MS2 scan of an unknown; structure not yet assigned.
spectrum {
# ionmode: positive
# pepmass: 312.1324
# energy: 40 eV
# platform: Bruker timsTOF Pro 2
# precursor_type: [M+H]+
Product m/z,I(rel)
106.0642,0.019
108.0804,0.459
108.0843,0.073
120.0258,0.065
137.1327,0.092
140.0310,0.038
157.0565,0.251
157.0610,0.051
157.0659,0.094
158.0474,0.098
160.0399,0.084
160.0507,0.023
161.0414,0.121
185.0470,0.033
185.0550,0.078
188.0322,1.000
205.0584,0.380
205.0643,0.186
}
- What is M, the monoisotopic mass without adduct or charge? 311.1245
- Elemental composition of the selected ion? C15H17F3N3O+
- Peak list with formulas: 188.0322 C8H5F3NO+, 160.0399 C7H5F3N+, 140.0310 C7H4F2N+, 108.0804 C7H10N+
- Formula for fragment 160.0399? C7H5F3N+
- The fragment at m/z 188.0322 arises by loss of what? C7H12N2
- What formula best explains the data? C15H16F3N3O
- RDB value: 8
- Detected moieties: amide; pyridine; trifluoromethyl
- Molecule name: N-[(1,5-dimethyl-1H-pyrrol-2-yl)methyl]-2-methyl-6-(trifluoromethyl)pyridine-3-carboxamide
- Structure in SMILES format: Cc1nc(C(F)(F)F)ccc1C(=O)NCc1ccc(C)n1C
